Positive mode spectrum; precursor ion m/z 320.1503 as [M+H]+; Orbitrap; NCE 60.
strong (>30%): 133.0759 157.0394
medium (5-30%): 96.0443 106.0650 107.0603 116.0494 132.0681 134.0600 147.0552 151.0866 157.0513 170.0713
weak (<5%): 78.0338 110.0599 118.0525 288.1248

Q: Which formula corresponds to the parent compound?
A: C18H17N5O
Q: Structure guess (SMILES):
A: CN(C(=O)c1ccc2nccnc2c1)C1CN(c2ccccn2)C1
